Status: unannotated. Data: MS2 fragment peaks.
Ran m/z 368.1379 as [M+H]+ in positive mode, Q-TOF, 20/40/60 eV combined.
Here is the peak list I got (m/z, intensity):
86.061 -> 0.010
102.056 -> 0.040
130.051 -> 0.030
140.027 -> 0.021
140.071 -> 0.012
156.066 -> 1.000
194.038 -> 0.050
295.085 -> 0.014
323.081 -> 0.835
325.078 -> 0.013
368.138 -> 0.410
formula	C17H22ClN3O4
smiles	CN(C)CCN(CC(=O)O)C(=O)C1CC(=O)N(c2ccccc2Cl)C1
